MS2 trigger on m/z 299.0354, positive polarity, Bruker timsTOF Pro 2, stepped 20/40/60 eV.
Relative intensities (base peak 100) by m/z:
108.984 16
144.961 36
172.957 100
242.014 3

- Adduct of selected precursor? [M+H]+
- Mass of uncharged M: 298.0276
- Precursor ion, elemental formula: C13H13Cl2N2O2+
- Major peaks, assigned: 172.957 C7H3Cl2O+; 144.961 C6H3Cl2+; 108.984 C6H2Cl+
- m/z 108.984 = C6H2Cl+
- What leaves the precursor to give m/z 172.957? C6H10N2O
- What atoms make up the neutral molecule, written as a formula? C13H12Cl2N2O2
- Count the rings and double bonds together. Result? 8
- Substructures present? amide; benzene ring; aryl chloride
- Enter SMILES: Cc1noc(C)c1N(C)C(=O)c1cc(Cl)ccc1Cl
